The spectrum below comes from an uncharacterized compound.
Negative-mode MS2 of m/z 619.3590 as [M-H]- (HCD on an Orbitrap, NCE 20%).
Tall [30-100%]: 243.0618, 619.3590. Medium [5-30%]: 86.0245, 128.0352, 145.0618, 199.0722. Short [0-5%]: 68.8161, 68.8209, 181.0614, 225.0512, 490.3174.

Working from [M-H]-: M = 619.3590 + 1.0073 = 620.3663 Da.
Even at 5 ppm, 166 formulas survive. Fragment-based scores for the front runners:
C27H53N6O8P 0.0 ppm, 97%
C26H49FN8O8 +0.9 ppm, 97%
C33H52N2O9 -1.6 ppm, 97%
Tied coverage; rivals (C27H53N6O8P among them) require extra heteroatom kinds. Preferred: C33H52N2O9, -1.6 ppm, RDBE 9.
Peak-by-peak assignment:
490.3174 C28H44NO6-, loss of pyroglutamic acid (C5H7NO3)
243.0618 C9H11N2O6-, loss of C24H40O3
225.0512 C9H9N2O5-, loss of C24H42O4
199.0722 C8H11N2O4-, loss of C25H40O5
145.0618 C5H9N2O3-, loss of C28H42O6
128.0352 C5H6NO3-, loss of C28H45NO6
86.0245 C3H4NO2-, loss of C30H47NO7
Fragment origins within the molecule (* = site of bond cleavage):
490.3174 *NC(CC(=O)O)C(=O)OC1CCC2(C)C(CCC3C2CCC2(C)C(C(C)CCC(=O)O)CCC32)C1
243.0618 *C(=O)C(CC(=O)O)NC(=O)CCC(N)C(=O)O
145.0618 *NC(=O)CCC(N)C(=O)O
128.0352 *C(=O)CCC(N)C(=O)O
What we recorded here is GSTO-IN-2, with formula C33H52N2O9 and SMILES CC(CCC(=O)O)C1CCC2C3CCC4CC(OC(=O)C(CC(=O)O)NC(=O)CCC(N)C(=O)O)CCC4(C)C3CCC12C.
